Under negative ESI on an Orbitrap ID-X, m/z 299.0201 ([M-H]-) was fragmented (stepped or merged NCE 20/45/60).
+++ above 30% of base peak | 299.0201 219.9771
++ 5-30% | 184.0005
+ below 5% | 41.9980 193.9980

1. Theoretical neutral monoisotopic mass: 300.0277
2. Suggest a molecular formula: C13H8ClF3N2O
3. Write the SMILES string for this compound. O=C(Nc1cc(Cl)ccc1C(F)(F)F)c1ccncc1
